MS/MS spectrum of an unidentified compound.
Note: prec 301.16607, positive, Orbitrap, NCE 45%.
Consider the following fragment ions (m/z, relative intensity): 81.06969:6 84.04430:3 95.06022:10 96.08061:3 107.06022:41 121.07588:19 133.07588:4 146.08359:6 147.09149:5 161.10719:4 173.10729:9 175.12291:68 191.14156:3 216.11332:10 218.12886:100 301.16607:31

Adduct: [M+H]+
Neutral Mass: 300.1586
Fragments: 218.12886 C12H16N3O+, 216.11332 C12H14N3O+, 175.12291 C11H15N2+, 121.07588 C7H9N2+, 107.06022 C6H7N2+
Formula: C16H20N4O2
Groups: amide, pyridine, piperidine
Smiles: Cc1cc(C(=O)NCC2CCN(c3ccccn3)CC2)no1
